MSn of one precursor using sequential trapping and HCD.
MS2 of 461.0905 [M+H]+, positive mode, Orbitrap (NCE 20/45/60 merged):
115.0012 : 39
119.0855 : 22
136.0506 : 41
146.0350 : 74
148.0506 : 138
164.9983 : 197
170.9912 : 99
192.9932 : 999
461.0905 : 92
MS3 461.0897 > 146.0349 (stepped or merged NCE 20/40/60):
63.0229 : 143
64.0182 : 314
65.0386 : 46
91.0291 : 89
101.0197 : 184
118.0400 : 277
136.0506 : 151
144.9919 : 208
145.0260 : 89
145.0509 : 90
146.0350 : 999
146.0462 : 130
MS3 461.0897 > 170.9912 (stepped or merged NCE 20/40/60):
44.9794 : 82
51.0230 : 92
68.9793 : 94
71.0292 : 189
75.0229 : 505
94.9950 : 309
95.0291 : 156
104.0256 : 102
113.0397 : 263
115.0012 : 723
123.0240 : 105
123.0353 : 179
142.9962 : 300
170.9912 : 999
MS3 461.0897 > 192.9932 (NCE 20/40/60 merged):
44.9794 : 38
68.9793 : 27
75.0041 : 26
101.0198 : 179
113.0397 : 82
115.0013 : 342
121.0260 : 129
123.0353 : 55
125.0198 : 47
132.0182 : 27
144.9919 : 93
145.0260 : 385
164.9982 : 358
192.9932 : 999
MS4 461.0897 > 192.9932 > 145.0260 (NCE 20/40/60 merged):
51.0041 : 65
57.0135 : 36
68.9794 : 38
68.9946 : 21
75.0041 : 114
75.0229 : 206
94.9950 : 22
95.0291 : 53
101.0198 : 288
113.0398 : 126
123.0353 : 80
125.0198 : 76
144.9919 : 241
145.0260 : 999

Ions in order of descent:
C21H16F3N4O3S+ -(C14H12F3NO2S)-> C7H4N3O+
C21H16F3N4O3S+ -(C14H12F2N4O)-> C7H4FO2S+
C21H16F3N4O3S+ -(C14H12N4O2)-> C7H4F3OS+ -(OS)-> C7H4F3+
- Which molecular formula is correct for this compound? C21H15F3N4O3S
- Please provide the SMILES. FC(F)(F)c1cccc(S(=O)(=O)c2ccc(CNC(=O)c3cnc4[nH]ncc4c3)cc2)c1
